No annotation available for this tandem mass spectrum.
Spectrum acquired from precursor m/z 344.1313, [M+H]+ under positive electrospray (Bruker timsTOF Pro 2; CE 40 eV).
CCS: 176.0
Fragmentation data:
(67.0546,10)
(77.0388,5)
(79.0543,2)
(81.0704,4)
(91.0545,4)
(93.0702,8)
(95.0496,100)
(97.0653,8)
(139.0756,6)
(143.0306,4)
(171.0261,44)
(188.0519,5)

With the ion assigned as [M+H]+, the free molecule has mass 344.1313 - 1.0073 = 343.1240.
64 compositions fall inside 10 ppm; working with C16H19F2NO5 (+2.6 ppm; RDBE 7).
Diagnostic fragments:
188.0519 C8H8F2NO2+, loss of C8H12O3
171.0261 C8H5F2O2+, loss of C8H15NO3
139.0756 C8H11O2+, loss of C8H9F2NO3
97.0653 C6H9O+, loss of C10H11F2NO4
95.0496 C6H7O+, loss of C10H13F2NO4
93.0702 C7H9+, loss of C9H11F2NO5
81.0704 C6H9+, loss of C10H11F2NO5
77.0388 C6H5+, loss of C10H15F2NO5; phenyl
67.0546 C5H7+, loss of C11H13F2NO5
Interpreted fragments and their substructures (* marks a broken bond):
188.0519 *NC(=O)c1c(F)ccc(OC)c1F
171.0261 *C(=O)c1c(F)ccc(OC)c1F
139.0756 *CC(C(*)=O)C1CCOCC1
97.0653 *C(*)C1CCOCC1
Structure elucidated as COc1ccc(F)c(C(=O)NCC(C(=O)O)C2CCOCC2)c1F; its formula is C16H19F2NO5.
